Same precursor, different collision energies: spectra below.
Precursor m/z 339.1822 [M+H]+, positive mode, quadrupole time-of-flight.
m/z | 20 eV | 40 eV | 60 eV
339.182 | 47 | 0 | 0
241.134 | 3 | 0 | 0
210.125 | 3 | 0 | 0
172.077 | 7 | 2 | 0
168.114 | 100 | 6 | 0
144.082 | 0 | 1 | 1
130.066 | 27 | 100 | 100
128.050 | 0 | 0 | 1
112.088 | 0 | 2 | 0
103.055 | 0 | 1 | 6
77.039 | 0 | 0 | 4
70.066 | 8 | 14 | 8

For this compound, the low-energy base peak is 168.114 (C8H14N3O+) and the high-energy base peak is 130.066 (C9H8N+).
Q: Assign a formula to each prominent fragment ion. 168.114 C8H14N3O+, 130.066 C9H8N+, 70.066 C4H8N+
Elemental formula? C19H22N4O2
Elucidated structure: CCc1nc(C2CCCN2C(=O)CCc2c[nH]c3ccccc23)no1
